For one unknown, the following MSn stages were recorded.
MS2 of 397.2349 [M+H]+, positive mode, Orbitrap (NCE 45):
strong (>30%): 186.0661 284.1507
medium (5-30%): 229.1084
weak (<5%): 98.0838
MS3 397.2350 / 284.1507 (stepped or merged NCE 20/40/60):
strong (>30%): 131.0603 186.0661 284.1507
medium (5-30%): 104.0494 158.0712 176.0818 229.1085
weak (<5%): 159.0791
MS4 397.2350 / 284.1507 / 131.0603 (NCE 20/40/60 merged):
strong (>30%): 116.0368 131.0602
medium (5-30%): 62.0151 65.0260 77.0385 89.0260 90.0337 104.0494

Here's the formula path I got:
C21H29N6O2+, minus C6H11NO gives C15H18N5O+, minus C7H11N3O gives C8H7N2+
Which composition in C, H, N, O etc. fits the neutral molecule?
C21H28N6O2
What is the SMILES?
CNc1ncnc2cc(C(=O)N3CCN(CC(=O)N4CCCCC4)CC3)ccc12
